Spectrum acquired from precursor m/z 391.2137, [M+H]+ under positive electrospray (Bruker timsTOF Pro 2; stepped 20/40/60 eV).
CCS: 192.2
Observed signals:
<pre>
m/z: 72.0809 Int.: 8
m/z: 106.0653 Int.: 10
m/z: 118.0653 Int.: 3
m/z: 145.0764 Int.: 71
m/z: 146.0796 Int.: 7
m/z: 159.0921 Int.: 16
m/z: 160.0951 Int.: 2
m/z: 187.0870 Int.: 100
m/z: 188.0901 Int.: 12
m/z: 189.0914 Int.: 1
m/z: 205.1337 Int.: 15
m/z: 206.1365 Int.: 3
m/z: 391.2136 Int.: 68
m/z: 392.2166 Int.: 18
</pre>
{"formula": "C23H26N4O2", "smiles": "CCN(C(=O)CCc1nc2c(C)cccc2[nH]1)C1CCN(c2ccccc2)C1=O"}
